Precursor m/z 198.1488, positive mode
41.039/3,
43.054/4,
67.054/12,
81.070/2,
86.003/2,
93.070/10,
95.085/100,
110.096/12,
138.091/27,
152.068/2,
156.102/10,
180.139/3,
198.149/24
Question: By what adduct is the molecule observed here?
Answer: [M+H]+
Question: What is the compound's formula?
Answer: C11H19NO2
Question: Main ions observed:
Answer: 138.091 C8H12NO+, 110.096 C7H12N+, 95.085 C7H11+
Question: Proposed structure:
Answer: CC(C)N1C2CCC1CC(C(=O)O)C2
Question: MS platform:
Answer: Orbitrap ID-X
Question: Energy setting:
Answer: 45% (normalized)
